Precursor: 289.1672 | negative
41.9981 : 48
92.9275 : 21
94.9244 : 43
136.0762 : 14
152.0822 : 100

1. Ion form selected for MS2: [M-H]-
2. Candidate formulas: C15H22N4O2 (+0.7 ppm), C8H22N10S (-1.7 ppm), C15H30OS2 (+2.3 ppm), C12H23FN4O3 (-3.2 ppm), C10H23ClN8 (+3.6 ppm)
3. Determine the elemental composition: C15H22N4O2
4. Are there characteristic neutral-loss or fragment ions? 41.9981 = cyanate
5. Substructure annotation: amide, pyrazole
6. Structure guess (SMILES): Cc1noc(C)c1C(C)(C)NC(=O)c1cnn(C(C)C)c1
7. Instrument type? Orbitrap ID-X
8. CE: NCE 30%
